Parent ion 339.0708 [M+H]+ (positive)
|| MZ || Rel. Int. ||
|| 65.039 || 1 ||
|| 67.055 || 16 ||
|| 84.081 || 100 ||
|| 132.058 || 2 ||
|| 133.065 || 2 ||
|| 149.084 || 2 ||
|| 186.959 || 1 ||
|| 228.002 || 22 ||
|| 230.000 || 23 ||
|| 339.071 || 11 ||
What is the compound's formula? C15H19BrN2O2. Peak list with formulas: 228.002 C9H11BrNO+; 84.081 C5H10N+; 67.055 C5H7+. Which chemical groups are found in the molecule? amide; primary amine; benzene ring; aryl bromide. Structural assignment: c12cc(Br)ccc1OCCN(C(=O)C(N)C1CCC1)C2. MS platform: Bruker timsTOF Pro 2. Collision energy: stepped 20/40/60 eV. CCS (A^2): 171.9.
